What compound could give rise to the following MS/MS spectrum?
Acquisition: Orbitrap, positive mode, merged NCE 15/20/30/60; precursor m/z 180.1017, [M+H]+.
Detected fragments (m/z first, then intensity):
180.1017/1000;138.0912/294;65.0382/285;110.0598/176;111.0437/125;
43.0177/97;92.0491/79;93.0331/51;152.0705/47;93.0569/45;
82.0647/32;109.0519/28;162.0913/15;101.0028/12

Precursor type [M+H]+; M(neutral) = 180.1017 - 1.0073 = 179.0944 Da.
Even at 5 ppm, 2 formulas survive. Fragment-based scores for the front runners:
C10H13NO2 -1.1 ppm, 99%
C5H14ClN5 +3.6 ppm, 10%
Evidence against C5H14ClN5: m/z 138.0912 is matched only by C8H12NO+ from C10H13NO2.
Final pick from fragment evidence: C10H13NO2, at -1.1 ppm, RDBE 5.
Annotated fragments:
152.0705 C8H10NO2+, loss of ethylene (C2H4)
138.0912 C8H12NO+, loss of ketene (C2H2O)
110.0598 C6H8NO+, loss of C4H6O
93.0331 C6H5O+, loss of C4H9NO
92.0491 C6H6N+, loss of C4H8O2
65.0382 C5H5+, loss of C5H9NO2
43.0177 C2H3O+, loss of C8H11NO
Bond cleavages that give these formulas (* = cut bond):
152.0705 *Oc1ccc(NC(C)=O)cc1
138.0912 *Nc1ccc(OCC)cc1
110.0598 *Nc1ccc(O*)cc1
93.0331 *Oc1ccc(*)cc1
Solution: phenacetin (C10H13NO2), SMILES c1cc(OCC)ccc1NC(C)=O.
Is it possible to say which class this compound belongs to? Benzenoids > Benzene and substituted derivatives > Anilides
